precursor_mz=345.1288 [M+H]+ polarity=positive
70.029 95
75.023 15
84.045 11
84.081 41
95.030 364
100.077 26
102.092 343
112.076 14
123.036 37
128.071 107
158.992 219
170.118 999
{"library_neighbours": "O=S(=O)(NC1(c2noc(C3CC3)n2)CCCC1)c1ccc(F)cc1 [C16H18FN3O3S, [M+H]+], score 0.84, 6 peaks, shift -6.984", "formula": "C15H21FN2O4S", "precursor_ion": "C15H22FN2O4S+", "name": "4-fluoro-N-[4-(2-methylmorpholin-4-yl)-4-oxobutyl]benzene-1-sulfonamide", "smiles": "CC1CN(C(=O)CCCNS(=O)(=O)c2ccc(F)cc2)CCO1", "instrument": "Bruker timsTOF Pro 2", "collision_energy": "40 eV", "ccs": "177.7"}
